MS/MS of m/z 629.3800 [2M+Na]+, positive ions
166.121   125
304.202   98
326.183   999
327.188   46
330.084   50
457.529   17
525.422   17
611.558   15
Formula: C17H25N3O2
Precursor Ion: C34H50N6NaO4+
Fragments: 326.183 C17H25N3NaO2+
Smiles: C1NCC(C(=O)NCc2cc(C)c[nH]c2=O)C12CCCCC2
Name: N-[(5-methyl-2-oxo-1,2-dihydropyridin-3-yl)methyl]-2-azaspiro[4.5]decane-4-carboxamide
Instrument: Bruker timsTOF Pro 2
Collision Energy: stepped 20/40/60 eV
